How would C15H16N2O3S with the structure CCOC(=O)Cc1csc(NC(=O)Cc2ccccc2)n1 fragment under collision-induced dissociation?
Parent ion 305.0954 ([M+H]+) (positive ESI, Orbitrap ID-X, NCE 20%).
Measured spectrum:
91.054:2[C7H7+] 113.017:10[C4H5N2S+] 123.026:3 159.022:6[C5H7N2O2S+] 187.054:100[C7H11N2O2S+] 231.059:34[C12H11N2OS+] 305.096:66[C15H17N2O3S+]
